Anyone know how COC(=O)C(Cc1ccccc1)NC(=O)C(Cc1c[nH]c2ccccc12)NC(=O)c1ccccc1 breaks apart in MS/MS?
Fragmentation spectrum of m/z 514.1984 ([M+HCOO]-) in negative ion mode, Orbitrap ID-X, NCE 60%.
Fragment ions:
41.998,26 91.055,23 116.051,49 118.066,11 120.046,89 131.050,22 142.066,100 160.040,53 177.067,23 180.069,21 186.056,15 209.097,32 220.113,38 222.092,13 236.108,13 237.092,22 246.092,19 261.103,10 264.102,82 271.124,11
